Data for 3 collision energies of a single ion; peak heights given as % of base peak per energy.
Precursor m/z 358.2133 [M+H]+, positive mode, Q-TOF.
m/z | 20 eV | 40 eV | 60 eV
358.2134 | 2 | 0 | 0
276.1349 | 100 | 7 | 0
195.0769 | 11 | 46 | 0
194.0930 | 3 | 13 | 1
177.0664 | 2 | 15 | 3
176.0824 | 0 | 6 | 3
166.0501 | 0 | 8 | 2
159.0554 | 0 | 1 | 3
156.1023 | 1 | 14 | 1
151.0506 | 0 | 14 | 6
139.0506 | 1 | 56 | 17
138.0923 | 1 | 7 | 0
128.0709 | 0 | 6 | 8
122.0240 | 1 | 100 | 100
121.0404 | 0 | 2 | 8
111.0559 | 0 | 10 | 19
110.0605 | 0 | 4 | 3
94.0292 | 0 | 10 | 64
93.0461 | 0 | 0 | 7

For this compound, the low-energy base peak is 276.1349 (C14H18N3O3+) and the high-energy base peak is 122.0240 (C6H4NO2+).
Fragments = 276.1349 C14H18N3O3+; 194.0930 C9H12N3O2+; 177.0664 C9H9N2O2+; 151.0506 C7H7N2O2+; 139.0506 C6H7N2O2+; 122.0240 C6H4NO2+; 111.0559 C5H7N2O+; 94.0292 C5H4NO+
Formula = C20H27N3O3
Smiles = O=C(NC1CN(C(=O)c2ccnc(OC3CCCCC3)c2)C1)C1CCC1
Name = N-{1-[2-(cyclohexyloxy)pyridine-4-carbonyl]azetidin-3-yl}cyclobutanecarboxamide
